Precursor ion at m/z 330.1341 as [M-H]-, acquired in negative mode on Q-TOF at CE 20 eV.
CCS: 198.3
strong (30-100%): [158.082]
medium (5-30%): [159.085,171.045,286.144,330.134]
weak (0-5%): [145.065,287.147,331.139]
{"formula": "C18H21NO5", "smiles": "c1cccc2cc(C(C)C(=O)N(CC(=O)O)C3CCOCC3)oc12"}
